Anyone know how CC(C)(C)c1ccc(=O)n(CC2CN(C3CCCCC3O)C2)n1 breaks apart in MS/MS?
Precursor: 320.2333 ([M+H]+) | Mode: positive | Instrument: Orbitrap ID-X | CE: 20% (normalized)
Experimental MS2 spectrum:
small: [302.223]
medium: [128.107, 207.149]
large: [320.233]
